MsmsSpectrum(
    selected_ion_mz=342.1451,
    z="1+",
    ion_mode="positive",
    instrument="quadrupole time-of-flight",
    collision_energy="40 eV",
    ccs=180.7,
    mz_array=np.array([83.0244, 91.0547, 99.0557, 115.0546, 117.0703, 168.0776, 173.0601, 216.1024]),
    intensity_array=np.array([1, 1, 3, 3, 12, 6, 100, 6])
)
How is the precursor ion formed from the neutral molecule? [M+H]+. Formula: C18H19N3O4. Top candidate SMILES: N1(C(=O)c2cc3cc(C)c(C)cc3o2)CCOC(c2nnc(C)o2)C1. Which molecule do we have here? 4-(5,6-dimethyl-1-benzofuran-2-carbonyl)-2-(5-methyl-1,3,4-oxadiazol-2-yl)morpholine.
